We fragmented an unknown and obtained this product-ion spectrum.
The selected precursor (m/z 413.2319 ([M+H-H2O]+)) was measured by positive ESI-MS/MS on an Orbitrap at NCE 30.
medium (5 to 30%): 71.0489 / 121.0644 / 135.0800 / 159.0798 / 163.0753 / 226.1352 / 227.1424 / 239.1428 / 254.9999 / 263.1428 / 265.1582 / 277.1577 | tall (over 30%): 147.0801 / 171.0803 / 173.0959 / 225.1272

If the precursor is [M+H-H2O]+, then M = 413.2319 + 17.0033 = 430.2352 Da.
Entry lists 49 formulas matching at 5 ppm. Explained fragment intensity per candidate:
C25H34O6 -0.8 ppm, 97%
C26H35FO2S +2.3 ppm, 94%
C18H34N6O4S -2.4 ppm, 86%
C16H28F2N10O2 -3.0 ppm, 94%
m/z 163.0753 fits C25H34O6 (as C10H11O2+) and rules out C26H35FO2S.
Given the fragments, C25H34O6 is the most plausible formula (-0.8 ppm; RDBE 9).
Interpreting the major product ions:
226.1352 C16H18O+, loss of C9H15O4
225.1272 C16H17O+, loss of C9H16O4
173.0959 C12H13O+, loss of C13H20O4
171.0803 C12H11O+, loss of C13H22O4
147.0801 C10H11O+, loss of C15H22O4
135.0800 C9H11O+, loss of C16H22O4
121.0644 C8H9O+, loss of C17H24O4
Which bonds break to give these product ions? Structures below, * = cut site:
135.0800 *CCC1=CC(=O)C=CC1(*)C
121.0644 *CC1=CC(=O)C=CC1(*)C
Final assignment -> budesonide, C25H34O6, O=C(CO)C12OC(CCC)OC1CC1C3CCC4=CC(=O)C=CC4(C)C3C(O)CC12C
